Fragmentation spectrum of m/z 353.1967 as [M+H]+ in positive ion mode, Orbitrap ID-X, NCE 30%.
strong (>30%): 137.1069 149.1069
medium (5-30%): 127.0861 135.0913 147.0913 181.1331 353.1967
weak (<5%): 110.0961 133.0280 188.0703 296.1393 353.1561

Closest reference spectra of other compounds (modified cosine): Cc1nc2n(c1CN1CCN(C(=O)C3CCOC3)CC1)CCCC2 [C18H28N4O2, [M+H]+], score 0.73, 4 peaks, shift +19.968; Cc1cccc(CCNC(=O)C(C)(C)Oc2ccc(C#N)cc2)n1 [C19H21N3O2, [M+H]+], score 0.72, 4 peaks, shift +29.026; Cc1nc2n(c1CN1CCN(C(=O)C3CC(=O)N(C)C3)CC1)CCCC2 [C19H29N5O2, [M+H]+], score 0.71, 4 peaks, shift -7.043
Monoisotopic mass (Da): 352.1899
Possible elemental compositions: C17H28ClF3N2 (+0.3 ppm), C20H24N4O2 (-1.4 ppm), C19H28O6 (+2.4 ppm), C17H25FN4O3 (-4.7 ppm); 21 CHNOPSFCl formulas within 5 ppm
Elemental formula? C20H24N4O2
Annotate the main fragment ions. 296.1393 C17H18N3O2+, 188.0703 C11H10NO2+, 149.1069 C9H13N2+, 147.0913 C9H11N2+, 137.1069 C8H13N2+, 135.0913 C8H11N2+
Q: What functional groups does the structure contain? amide; benzene ring; pyrazole
Connectivity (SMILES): Cn1nc2c(c1CNC(=O)c1cccc(C(=O)NC3CC3)c1)CCCC2
